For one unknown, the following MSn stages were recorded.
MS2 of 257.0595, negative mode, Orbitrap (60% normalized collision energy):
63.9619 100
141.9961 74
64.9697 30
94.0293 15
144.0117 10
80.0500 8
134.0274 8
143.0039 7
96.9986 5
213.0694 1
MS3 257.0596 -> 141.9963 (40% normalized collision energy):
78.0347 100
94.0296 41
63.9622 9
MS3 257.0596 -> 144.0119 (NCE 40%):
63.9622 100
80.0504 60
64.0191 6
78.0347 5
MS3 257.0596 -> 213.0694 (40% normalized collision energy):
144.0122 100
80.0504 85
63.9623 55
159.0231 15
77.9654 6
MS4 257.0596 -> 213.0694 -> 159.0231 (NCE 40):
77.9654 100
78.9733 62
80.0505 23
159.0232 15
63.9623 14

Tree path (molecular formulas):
C10H13N2O4S- -(C5H9NO2)-> C5H4NO2S-
C10H13N2O4S- -(C5H7NO2)-> C5H6NO2S-
C10H13N2O4S- -(CO2)-> C9H13N2O2S- -(C4H6)-> C5H7N2O2S-
Q: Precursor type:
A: [M-H]-
Q: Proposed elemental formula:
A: C10H14N2O4S
Q: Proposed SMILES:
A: C1CCCN1S(=O)(=O)c1cc(C(=O)O)n(C)c1
